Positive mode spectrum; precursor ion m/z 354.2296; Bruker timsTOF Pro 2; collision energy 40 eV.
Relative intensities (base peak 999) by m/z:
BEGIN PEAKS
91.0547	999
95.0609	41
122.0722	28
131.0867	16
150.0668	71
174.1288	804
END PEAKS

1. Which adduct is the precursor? [M+H]+
2. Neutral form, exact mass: 353.2216
3. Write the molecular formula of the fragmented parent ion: C20H28N5O+
4. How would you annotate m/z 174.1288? C12H16N+
5. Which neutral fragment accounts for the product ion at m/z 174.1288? C8H12N4O
6. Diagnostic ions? 91.0547 = benzyl/tropylium
7. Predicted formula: C20H27N5O
8. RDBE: 10
9. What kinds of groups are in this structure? amide, tertiary amine, aniline nitrogen, benzene ring, piperidine
10. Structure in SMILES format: CN(C)c1cnc(C(=O)N(C)C2CCCN(Cc3ccccc3)C2)cn1
